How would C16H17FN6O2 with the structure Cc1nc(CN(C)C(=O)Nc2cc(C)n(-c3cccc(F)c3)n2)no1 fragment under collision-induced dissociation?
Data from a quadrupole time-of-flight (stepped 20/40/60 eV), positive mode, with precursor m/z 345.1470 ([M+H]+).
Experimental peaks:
{"mz_array": [86.0716, 97.0400, 122.0400, 128.0825, 135.0482, 148.0563, 149.0535, 150.0670, 151.0682, 154.0617, 163.0674, 175.0659, 192.0935, 218.0729, 229.0889, 345.1476], "intensity_array": [3, 8, 2, 39, 9, 10, 7, 5, 4, 27, 2, 4, 3, 100, 2, 27]}
